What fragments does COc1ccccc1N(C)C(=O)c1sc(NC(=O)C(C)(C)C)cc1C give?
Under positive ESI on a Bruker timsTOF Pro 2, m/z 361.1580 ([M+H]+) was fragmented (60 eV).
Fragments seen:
68.050 30 C4H6N+
85.011 567
93.057 108 C6H7N+
104.050 26 C7H6N+
105.058 60 C7H7N+
112.022 133 C5H6NS+
120.045 515 C7H6NO+
123.067 34 C7H9NO+
140.017 829 C6H6NOS+
141.001 25
142.013 45
149.048 999 C8H7NO2+
Collision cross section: 187.4
